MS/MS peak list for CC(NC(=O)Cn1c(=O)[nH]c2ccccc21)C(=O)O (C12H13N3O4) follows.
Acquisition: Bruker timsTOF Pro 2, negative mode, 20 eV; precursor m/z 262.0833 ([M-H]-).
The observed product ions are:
strong (>30%): 88.041 145.041 173.036
medium (5-30%): 133.040 262.084
weak (<5%): 147.056
